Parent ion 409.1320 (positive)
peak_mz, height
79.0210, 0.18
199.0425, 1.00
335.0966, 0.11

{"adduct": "[M+H]+", "formula": "C20H24O7S", "smiles": "CCOC(Cc1ccc(OCCc2ccc(OS(C)(=O)=O)cc2)cc1)C(=O)O", "name": "Tesaglitazar", "instrument": "Orbitrap ID-X", "collision_energy": "NCE 15%"}
